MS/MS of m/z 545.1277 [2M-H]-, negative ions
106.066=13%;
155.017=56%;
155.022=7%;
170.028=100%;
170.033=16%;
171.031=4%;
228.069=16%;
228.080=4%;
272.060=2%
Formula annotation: C11H15NO5S
What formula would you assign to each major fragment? 228.069 C10H14NO3S-; 170.028 C7H8NO2S-; 155.017 C7H7O2S-
Write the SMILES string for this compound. Cc1ccc(C(=O)O)cc1S(=O)(=O)NCC(C)O
Instrument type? Bruker timsTOF Pro 2
Collision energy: 60 eV
CCS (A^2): 218.0
